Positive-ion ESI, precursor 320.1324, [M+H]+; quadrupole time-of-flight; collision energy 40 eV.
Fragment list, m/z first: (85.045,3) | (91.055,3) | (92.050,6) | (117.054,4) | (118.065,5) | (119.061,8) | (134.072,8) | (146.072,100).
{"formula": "C15H15F2N5O", "smiles": "Cc1cnc2c(cnn2Cc2nc(C3CCC(F)(F)C3)no2)c1"}
